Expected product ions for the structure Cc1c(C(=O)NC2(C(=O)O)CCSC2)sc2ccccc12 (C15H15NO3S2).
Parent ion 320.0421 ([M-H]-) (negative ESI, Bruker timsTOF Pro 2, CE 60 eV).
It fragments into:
m/z=147.028, I=100
m/z=146.020, I=29
m/z=101.040, I=16
